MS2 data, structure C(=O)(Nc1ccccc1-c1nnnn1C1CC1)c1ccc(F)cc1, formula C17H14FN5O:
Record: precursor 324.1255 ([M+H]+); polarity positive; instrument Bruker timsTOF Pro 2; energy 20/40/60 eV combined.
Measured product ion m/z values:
Peak m/z: 123.0245 95.0293 75.0228 324.1249 223.0671 74.0151
relative abundance: 1.00 0.42 0.05 0.03 0.02 0.02
assignment: [C7H4FO+] [C6H4F+] [C6H3+] [C17H15FN5O+] - -
